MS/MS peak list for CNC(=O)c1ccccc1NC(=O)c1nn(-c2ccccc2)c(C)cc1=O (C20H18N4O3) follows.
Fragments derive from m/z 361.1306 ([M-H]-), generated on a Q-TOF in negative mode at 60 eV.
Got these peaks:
+++ above 30% of base peak: [116.0512 [C8H6N-], 158.0599]
++ 5-30%: [91.0294 [C5H3N2-], 92.0503 [C6H6N-], 117.0454 [C7H5N2-]]
+ below 5%: [92.0566, 104.0527 [C7H6N-], 130.0651, 157.0524, 175.0506 [C9H7N2O2-], 267.0932]
